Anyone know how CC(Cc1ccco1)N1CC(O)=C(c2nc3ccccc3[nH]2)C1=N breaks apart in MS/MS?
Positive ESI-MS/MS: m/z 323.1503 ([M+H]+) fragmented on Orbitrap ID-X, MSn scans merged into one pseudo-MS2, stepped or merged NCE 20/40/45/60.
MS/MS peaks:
strong (>30%): 131.0603 156.0555 158.0712 170.0713 184.0506 215.0928 241.1084 323.1501
medium (5-30%): 77.0385 104.0494 129.0446 130.0399
